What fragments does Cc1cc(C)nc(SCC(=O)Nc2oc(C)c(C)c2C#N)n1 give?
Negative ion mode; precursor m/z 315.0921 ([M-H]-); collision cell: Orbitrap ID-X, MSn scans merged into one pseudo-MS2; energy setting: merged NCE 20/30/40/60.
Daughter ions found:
mz <- c(315.091, 241.109, 152.017, 148.088, 139.033, 134.049, 122.072, 121.077, 118.030, 108.045, 57.975, 41.014)
intensity <- c(2, 100, 15, 2, 7, 2, 38, 3, 7, 3, 5, 9)
annotation <- c("C15H15N4O2S-", NA, "C7H6NOS-", NA, "C6H7N2S-", "C7H6N2O-", NA, "C7H9N2-", "C7H4NO-", "C6H6NO-", "CNS-", NA)
